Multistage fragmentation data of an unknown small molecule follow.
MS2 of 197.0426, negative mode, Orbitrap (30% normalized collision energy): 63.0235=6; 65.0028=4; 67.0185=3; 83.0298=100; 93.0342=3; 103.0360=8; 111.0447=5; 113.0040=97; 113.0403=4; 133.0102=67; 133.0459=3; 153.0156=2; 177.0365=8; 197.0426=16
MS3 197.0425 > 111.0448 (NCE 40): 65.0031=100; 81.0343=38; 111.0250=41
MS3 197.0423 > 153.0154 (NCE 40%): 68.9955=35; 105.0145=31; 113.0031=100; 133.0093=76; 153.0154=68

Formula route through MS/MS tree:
C7H8F3O3- -(CHF3O)-> C6H7O2-
Ion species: [M-H]-
So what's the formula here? C7H9F3O3
Can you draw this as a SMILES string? CC1OCC(C(F)(F)F)C1C(=O)O
